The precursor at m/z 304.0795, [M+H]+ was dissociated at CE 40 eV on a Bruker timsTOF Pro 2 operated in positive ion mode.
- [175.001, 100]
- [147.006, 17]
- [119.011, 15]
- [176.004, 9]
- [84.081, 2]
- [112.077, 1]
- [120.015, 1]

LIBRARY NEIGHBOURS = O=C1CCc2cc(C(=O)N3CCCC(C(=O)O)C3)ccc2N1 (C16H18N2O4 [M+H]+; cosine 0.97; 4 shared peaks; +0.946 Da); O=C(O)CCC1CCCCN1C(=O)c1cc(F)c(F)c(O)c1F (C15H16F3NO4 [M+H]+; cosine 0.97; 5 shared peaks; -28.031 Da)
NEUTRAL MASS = 303.0718
FORMULA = C13H12F3NO4
FRAGMENTS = 175.001 C7H2F3O2+; 147.006 C6H2F3O+; 119.011 C5H2F3+
GROUPS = carboxylic acid, amide, phenol, benzene ring, pyrrolidine, aryl fluoride
SMILES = CC1CN(C(=O)c2cc(F)c(F)c(O)c2F)CC1C(=O)O
